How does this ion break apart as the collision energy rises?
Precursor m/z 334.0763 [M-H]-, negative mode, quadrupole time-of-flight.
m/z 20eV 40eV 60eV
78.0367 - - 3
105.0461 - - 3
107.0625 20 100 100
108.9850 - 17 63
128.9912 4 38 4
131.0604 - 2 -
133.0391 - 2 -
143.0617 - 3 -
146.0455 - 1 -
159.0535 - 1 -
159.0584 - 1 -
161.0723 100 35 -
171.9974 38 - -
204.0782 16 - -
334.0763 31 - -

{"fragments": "204.0782 C10H10N3O2-; 171.9974 C7H4ClFNO-; 161.0723 C9H9N2O-; 128.9912 C6H3ClF-; 108.9850 C6H2Cl-", "formula": "C16H15ClFN3O2", "smiles": "Cc1ccc(NC(=O)CCNC(=O)c2ccc(Cl)cc2F)nc1", "name": "3-[(4-chloro-2-fluorophenyl)formamido]-N-(5-methylpyridin-2-yl)propanamide"}
